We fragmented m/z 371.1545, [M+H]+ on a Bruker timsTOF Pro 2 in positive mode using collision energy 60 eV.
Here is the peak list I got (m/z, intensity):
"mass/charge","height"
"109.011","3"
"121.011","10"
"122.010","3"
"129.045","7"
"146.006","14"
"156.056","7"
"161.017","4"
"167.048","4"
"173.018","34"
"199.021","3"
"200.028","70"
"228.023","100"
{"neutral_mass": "370.1463", "fragments": "228.023 C11H6N3OS+, 200.028 C10H6N3S+", "formula": "C19H22N4O2S", "rdbe": "11", "smiles": "CCCC1(CO)CCN(C(=O)c2cnn3c(-c4cccs4)ccnc23)C1"}
